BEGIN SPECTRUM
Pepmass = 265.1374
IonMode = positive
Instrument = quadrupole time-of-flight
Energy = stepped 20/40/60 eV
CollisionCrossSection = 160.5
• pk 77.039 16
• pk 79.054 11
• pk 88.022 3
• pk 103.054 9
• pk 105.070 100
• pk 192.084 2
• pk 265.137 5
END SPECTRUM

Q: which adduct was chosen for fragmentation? [M+H]+
Neutral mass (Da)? 264.1296
Formula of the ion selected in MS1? C14H21N2OS+
Assigned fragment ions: 105.070 C8H9+, 79.054 C6H7+, 77.039 C6H5+
m/z 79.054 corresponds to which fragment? C6H7+
The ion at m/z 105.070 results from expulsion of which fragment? C6H12N2OS
Signature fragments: 77.039 = phenyl
Predicted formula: C14H20N2OS
Double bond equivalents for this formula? 6
What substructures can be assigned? amide; secondary amine; thioether; benzene ring
Q: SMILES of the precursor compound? C(C)N(Cc1ccccc1C)C(=O)C1CSCN1
